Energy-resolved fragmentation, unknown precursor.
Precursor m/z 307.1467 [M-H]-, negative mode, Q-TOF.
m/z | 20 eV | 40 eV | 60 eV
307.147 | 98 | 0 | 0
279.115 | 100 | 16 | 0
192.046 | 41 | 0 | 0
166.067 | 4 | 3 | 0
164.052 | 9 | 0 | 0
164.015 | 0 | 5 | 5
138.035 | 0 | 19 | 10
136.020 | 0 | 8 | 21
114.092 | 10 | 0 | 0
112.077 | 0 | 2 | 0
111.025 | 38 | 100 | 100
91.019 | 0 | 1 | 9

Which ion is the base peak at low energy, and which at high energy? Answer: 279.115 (C14H16FN2O3-) and 111.025 (C6H4FO-), respectively.
formula	C16H21FN2O3
smiles	O1CCC(NC(=O)N2CC(C)OCC2C)c2cc(F)ccc21
